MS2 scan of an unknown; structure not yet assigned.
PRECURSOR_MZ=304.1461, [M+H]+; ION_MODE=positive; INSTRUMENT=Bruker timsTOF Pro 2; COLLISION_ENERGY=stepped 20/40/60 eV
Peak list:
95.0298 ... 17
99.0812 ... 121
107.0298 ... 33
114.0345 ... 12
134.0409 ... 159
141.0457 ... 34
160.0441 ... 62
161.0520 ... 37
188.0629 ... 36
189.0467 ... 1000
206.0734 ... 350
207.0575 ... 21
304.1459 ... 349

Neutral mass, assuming [M+H]+: 304.1461 - 1.0073 = 303.1388 Da.
Candidates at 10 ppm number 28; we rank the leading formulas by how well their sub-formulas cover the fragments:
C16H18FN3O2 +1.7 ppm, 100%
C9H15F2N9O +6.8 ppm, 94%
C11H21N5O3S +7.6 ppm, 80%
C16H18FN3O2 explains the most fragment signal, so it is taken as the formula (+1.7 ppm, 9 rings plus double bonds).
MS2 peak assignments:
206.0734 C10H9FN3O+, loss of C6H10O
189.0467 C10H6FN2O+, loss of C6H13NO
161.0520 C9H6FN2+, loss of C7H13NO2
160.0441 C9H5FN2+, loss of C7H14NO2
99.0812 C6H11O+, loss of C10H8FN3O
Explained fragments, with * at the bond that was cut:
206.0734 *NC(=O)c1ccn(-c2ccc(F)cc2)n1
189.0467 *C(=O)c1ccn(-c2ccc(F)cc2)n1
161.0520 *c1ccn(-c2ccc(F)cc2)n1
160.0441 *c1ccn(-c2ccc(F)cc2)n1
Assigned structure CC1(NC(=O)c2ccn(-c3ccc(F)cc3)n2)CCCOC1; molecular formula C16H18FN3O2.
